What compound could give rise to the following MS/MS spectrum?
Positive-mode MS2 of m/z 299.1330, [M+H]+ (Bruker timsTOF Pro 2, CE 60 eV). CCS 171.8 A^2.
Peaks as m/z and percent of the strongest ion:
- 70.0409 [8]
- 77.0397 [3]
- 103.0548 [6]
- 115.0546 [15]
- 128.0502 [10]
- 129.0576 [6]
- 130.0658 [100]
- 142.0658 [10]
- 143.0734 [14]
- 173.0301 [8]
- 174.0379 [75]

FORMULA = C16H18N4S
RDBE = 10
NAME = 3-{[(4-tert-butyl-4H-1,2,4-triazol-3-yl)sulfanyl]methyl}quinoline
SMILES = CC(C)(C)n1cnnc1SCc1cnc2ccccc2c1
